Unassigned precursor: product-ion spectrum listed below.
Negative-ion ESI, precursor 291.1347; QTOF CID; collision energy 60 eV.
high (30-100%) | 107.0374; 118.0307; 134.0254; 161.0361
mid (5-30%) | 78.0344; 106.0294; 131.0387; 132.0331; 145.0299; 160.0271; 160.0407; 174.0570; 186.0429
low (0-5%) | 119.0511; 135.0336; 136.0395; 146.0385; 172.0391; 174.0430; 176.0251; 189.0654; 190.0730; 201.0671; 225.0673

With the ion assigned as [M-H]-, the free molecule has mass 291.1347 + 1.0073 = 292.1420.
My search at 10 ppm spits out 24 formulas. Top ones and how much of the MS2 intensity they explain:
C15H20N2O4 -1.1 ppm, 100%
C8H17FN8O3 +4.1 ppm, 59%
C11H16N8O2 +8.1 ppm, 99%
C13H17FN6O -9.6 ppm, 78%
Tie-break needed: C15H20N2O4 = C11H16N8O2 on fragment coverage. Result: C15H20N2O4 (-1.1 ppm, RDBE 7).
MS2 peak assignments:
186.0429 C10H6N2O2-, loss of C5H13O2
174.0570 C10H8NO2-, loss of C5H11NO2
161.0361 C8H5N2O2-, loss of C7H14O2
160.0407 C9H6NO2-, loss of C6H13NO2
145.0299 C9H5O2-, loss of C6H14N2O2
131.0387 C8H5NO-, loss of C7H14NO3
118.0307 C7H4NO-, loss of C8H15NO3
It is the C15H20N2O4 compound drawn as COCCC(=O)Nc1ccc(OC)cc1C(=O)NC1CC1.
